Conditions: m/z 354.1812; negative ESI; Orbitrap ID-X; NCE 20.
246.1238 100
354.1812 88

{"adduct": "[M-H]-", "formula": "C20H25N3O3", "precursor_ion": "C20H24N3O3-", "rdbe": "10", "smiles": "CC(C)(C)n1nc(C2CCC(=O)C2)cc1NC(=O)OCc1ccccc1"}
